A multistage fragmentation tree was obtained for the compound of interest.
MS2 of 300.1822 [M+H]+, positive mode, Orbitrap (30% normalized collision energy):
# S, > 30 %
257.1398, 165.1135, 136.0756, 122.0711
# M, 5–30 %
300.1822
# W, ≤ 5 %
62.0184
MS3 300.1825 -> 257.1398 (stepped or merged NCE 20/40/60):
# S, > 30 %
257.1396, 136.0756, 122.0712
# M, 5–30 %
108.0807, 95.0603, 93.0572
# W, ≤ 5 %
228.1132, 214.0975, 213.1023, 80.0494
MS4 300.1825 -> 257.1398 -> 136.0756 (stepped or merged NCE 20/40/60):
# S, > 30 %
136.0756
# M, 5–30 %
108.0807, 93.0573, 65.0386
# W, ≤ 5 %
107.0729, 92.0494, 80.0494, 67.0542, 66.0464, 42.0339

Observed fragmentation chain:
C16H22N5O+ -(C2H5N)-> C14H17N4O+ -(C6H7N3)-> C8H10NO+
{"formula": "C16H21N5O", "smiles": "Cc1cc(C)c(CNc2ncnc3c2CN(C)CC3)c(=O)[nH]1"}
